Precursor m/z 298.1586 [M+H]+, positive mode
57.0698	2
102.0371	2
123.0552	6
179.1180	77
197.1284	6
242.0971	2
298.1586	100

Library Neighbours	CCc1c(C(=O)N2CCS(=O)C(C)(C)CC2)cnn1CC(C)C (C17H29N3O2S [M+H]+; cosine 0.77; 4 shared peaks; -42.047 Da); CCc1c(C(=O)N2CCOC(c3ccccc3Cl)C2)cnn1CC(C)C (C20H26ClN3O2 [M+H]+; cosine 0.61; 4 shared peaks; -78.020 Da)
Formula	C14H23N3O2S
Groups	amide; pyrazole
Smiles	CCc1c(C(=O)N2CC[S+]([O-])CC2)cnn1CC(C)C
Instrument	Orbitrap ID-X
Collision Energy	20% (normalized)
